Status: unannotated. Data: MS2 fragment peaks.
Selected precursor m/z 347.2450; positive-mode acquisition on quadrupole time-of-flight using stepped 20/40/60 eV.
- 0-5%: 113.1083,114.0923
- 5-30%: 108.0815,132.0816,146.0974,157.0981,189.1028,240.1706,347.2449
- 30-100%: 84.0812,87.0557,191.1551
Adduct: [M+H]+. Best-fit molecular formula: C19H30N4O2. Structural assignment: CC(C)C(=O)NCCNC(=O)N1CCC(N(C)c2ccccc2)CC1.
